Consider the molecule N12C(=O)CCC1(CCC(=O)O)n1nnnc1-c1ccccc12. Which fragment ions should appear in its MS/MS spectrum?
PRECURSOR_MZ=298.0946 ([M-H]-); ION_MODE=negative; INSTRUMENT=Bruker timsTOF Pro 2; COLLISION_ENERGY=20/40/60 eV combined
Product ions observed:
#1 (116.0507;9)
#2 (142.0662;33)
#3 (143.0637;6)
#4 (144.0457;10)
#5 (170.0623;15)
#6 (170.0977;8)
#7 (180.0817;10)
#8 (182.0644;6)
#9 (183.0688;19)
#10 (184.0760;10)
#11 (197.0721;34)
#12 (198.0883;24)
#13 (224.0823;12)
#14 (226.0985;81)
#15 (254.1045;100)
#16 (298.0945;76)
